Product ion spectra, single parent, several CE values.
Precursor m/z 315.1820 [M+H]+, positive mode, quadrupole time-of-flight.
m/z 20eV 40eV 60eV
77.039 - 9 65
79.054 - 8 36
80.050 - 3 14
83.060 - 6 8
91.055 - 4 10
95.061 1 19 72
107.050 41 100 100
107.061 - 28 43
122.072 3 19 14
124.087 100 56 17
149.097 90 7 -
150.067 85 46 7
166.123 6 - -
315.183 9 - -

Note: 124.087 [C6H10N3+] is the top peak at low CE, replaced by 107.050 [C7H7O+] once the energy is high.
{"fragments": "150.067 C7H8N3O+, 149.097 C10H13O+, 124.087 C6H10N3+, 122.072 C6H8N3+, 107.061 C6H7N2+, 107.050 C7H7O+, 95.061 C5H7N2+, 91.055 C7H7+", "formula": "C17H22N4O2", "smiles": "c1(CNC(=O)NCc2ccccc2OC(C)C)ccnc(C)n1"}
